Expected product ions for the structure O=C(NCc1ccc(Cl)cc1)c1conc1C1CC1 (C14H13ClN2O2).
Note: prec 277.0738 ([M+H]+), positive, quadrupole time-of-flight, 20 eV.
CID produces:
125.0158,100 136.0397,13 108.0450,6 277.0746,3
